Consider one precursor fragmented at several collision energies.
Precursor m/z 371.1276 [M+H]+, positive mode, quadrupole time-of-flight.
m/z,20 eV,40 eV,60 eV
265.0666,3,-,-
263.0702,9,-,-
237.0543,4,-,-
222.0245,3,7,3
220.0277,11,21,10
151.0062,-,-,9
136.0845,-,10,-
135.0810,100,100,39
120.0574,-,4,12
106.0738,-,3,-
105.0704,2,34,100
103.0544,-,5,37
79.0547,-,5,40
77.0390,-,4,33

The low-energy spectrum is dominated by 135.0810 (C9H11O+), the high-energy spectrum by 105.0704 (C8H9+).
Provide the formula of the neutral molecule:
C19H19ClN4O2
Structure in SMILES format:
COc1ccccc1C(C)NC(=O)c1nn(-c2cccc(Cl)c2)nc1C
